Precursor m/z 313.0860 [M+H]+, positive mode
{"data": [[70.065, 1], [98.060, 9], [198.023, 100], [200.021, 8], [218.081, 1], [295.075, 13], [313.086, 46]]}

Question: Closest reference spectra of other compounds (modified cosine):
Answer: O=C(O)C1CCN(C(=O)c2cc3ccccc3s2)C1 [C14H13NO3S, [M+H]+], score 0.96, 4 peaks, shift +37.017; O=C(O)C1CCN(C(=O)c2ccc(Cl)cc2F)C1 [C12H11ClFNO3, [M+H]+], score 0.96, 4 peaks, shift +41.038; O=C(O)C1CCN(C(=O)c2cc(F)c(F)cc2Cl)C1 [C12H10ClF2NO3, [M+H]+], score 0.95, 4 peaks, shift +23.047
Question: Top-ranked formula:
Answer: C13H16N2O5S
Question: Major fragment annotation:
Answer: 295.075 C13H15N2O4S+, 198.023 C8H8NO3S+, 98.060 C5H8NO+
Question: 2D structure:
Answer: CNS(=O)(=O)c1cccc(C(=O)N2CCC(C(=O)O)C2)c1
Question: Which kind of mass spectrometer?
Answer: Bruker timsTOF Pro 2
Question: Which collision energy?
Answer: 20 eV
Question: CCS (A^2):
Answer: 172.4
